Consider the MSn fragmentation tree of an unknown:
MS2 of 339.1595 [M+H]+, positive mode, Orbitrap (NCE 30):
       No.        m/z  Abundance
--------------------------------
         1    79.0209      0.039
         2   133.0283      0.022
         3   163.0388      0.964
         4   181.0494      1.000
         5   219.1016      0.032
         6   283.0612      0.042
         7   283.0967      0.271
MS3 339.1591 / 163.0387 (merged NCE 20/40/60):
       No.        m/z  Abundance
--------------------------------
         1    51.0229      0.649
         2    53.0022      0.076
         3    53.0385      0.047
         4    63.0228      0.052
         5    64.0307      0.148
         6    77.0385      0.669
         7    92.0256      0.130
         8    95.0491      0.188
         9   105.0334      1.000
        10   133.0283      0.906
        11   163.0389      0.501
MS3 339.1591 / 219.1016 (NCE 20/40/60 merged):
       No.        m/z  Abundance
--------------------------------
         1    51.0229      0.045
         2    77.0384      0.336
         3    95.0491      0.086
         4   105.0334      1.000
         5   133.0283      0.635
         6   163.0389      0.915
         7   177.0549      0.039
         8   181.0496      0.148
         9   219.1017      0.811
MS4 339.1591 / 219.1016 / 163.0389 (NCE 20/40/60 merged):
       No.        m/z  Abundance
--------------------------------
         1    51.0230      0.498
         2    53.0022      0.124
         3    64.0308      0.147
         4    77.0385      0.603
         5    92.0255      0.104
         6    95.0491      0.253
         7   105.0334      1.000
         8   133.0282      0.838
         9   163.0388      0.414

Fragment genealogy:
C21H23O4+, minus C12H16O gives C9H7O3+
C21H23O4+, minus C8H8O gives C13H15O3+, minus C4H8 gives C9H7O3+
- Molecular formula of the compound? C21H22O4
- Which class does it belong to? Phenylpropanoids and polyketides / Linear 1,3-diarylpropanoids
- Natural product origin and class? Shikimates and Phenylpropanoids / Flavonoids
- Proposed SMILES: COc1ccc(C(=O)C=Cc2ccc(O)cc2)c(O)c1CC=C(C)C
- Identified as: 4-Hydroxyderricin
- List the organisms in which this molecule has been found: Angelica keiskei, Angelica archangelica
